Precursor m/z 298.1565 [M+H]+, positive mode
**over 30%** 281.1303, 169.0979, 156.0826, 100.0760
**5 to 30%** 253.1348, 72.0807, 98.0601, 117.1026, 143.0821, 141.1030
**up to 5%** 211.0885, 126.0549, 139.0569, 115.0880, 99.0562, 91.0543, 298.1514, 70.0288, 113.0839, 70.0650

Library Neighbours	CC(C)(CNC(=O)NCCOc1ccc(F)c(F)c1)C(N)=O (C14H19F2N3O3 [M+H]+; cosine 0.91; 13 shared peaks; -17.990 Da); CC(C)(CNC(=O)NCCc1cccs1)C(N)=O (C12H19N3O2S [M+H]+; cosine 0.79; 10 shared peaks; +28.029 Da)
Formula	C14H20FN3O3
Rdbe	6
Name	3-({[2-(3-fluorophenoxy)ethyl]carbamoyl}amino)-2,2-dimethylpropanamide
Smiles	CC(C)(CNC(=O)NCCOc1cccc(F)c1)C(N)=O
Instrument	Bruker timsTOF Pro 2
Collision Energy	stepped 20/40/60 eV
Ccs	167.3
